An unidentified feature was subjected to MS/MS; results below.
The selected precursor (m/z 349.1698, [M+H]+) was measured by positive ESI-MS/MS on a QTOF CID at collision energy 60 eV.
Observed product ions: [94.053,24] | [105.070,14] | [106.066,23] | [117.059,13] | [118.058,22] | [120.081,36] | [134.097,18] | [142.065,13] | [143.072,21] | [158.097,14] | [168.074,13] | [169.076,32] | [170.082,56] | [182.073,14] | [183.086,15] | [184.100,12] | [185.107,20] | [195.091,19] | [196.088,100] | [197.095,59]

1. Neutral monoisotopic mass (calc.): 348.1620
2. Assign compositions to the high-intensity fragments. 196.088 C12H10N3+; 134.097 C9H12N+; 120.081 C8H10N+; 105.070 C8H9+; 94.053 C5H6N2+
3. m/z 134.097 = C9H12N+
4. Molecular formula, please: C17H24N4O2S
5. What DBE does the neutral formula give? 8
6. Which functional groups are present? aniline nitrogen, sulfonamide, benzene ring, pyrimidine
7. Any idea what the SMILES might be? CCN(CC)S(=O)(=O)c1cc(C)c(C)c(NCc2ncccn2)c1
